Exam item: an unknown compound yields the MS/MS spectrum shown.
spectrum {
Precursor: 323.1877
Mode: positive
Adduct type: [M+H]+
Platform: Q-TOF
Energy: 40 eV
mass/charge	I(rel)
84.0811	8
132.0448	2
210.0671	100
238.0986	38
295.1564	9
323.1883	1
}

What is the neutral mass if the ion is [M+H]+? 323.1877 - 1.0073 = 322.1804 Da.
Mass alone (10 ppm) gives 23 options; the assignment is C19H22N4O, error +3.3 ppm, RDBE 11.
Candidate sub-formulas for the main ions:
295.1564 C17H19N4O+, loss of ethylene (C2H4)
238.0986 C14H12N3O+, loss of piperidine (C5H11N)
210.0671 C12H8N3O+, loss of C7H15N
84.0811 C5H10N+, loss of C14H13N3O; tetrahydropyridinium (piperidine type)
Which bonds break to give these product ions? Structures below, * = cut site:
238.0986 *Cc1cccc(-c2noc(C3(C#N)CCC3)n2)c1
84.0811 *N1CCCCC1
Record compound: 1-(3-{3-[(piperidin-1-yl)methyl]phenyl}-1,2,4-oxadiazol-5-yl)cyclobutane-1-carbonitrile [C19H22N4O] N#CC1(c2nc(-c3cccc(CN4CCCCC4)c3)no2)CCC1
